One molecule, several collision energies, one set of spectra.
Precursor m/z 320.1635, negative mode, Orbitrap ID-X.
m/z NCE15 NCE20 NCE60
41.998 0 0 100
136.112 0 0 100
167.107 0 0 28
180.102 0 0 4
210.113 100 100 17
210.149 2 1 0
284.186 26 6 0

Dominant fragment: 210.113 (C11H16NO3-) at low energy, 136.112 (C9H14N-) at high energy.
ADDUCT	[M+Cl]-
FRAGMENTS	284.186 C15H26NO4-, 210.113 C11H16NO3-, 167.107 C10H15O2-, 136.112 C9H14N-, 41.998 CNO-
FORMULA	C15H27NO4
SMILES	CC(C)(C)OC(=O)NC(CCC1CCCCC1)C(=O)O
